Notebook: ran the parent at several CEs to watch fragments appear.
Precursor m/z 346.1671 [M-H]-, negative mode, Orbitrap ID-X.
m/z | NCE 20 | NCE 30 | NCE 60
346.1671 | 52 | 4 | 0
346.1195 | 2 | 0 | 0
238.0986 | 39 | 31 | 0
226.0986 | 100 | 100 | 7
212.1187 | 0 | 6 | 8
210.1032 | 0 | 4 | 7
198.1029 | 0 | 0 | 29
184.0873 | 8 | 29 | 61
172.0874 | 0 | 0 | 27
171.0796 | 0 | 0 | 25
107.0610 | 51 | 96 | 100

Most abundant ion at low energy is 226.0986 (C13H12N3O-); at high energy it is 107.0610 (C6H7N2-).
{"fragments": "238.0986 C14H12N3O-; 226.0986 C13H12N3O-; 198.1029 C12H12N3-; 184.0873 C11H10N3-; 172.0874 C10H10N3-; 171.0796 C10H9N3-; 107.0610 C6H7N2-", "formula": "C20H21N5O", "smiles": "Cc1cccc(-c2nnc3n2CC(C(=O)Nc2cc(C)ccn2)CC3)c1"}
